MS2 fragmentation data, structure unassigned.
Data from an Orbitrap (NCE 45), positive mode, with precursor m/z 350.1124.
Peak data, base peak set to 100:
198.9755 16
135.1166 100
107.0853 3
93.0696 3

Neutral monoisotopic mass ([M+H]+): 350.1124 - 1.0073 = 349.1051 Da
The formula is C18H24BrNO (+2.9 ppm, RDBE 7).
The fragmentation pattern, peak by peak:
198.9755 C8H8BrO+, loss of C10H17N
135.1166 C10H15+, loss of C8H10BrNO
Substructure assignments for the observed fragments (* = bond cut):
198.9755 *Cc1cc(Br)ccc1OC
135.1166 *C12CC3CC(CC(C3)C1)C2
Compound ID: ABMA; molecular formula C18H24BrNO; SMILES COc1ccc(Br)cc1CNC12CC3CC(CC(C3)C1)C2
